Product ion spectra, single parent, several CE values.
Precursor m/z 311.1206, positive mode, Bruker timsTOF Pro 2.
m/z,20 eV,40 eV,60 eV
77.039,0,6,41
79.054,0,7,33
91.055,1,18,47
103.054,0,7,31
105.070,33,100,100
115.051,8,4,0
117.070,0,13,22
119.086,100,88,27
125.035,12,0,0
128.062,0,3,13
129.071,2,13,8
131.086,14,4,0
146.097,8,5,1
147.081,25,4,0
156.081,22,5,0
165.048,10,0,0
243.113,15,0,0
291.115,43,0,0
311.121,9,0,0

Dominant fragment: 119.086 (C9H11+) at low energy, 105.070 (C8H9+) at high energy.
{"adduct": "[M+H]+", "fragments": "291.115 C15H16FN2O3+, 243.113 C14H15N2O2+, 147.081 C10H11O+, 131.086 C10H11+, 128.062 C10H8+, 125.035 C5H5N2O2+, 119.086 C9H11+, 117.070 C9H9+", "formula": "C15H16F2N2O3", "name": "N-[3-(difluoromethoxy)-5-methyl-1,2-oxazol-4-yl]-3-(3-methylphenyl)propanamide", "smiles": "Cc1cccc(CCC(=O)Nc2c(OC(F)F)noc2C)c1"}
